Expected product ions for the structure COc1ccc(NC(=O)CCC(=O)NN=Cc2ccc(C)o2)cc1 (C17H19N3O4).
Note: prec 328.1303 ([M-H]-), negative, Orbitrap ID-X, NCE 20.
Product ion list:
mz              norm. int. (%)  ion
204.0667        100             C11H10NO3-
123.0563        25              C6H7N2O-
95.0500         10              C6H7O-
81.0455         8               C4H5N2-
205.0623        3               C10H9N2O3-
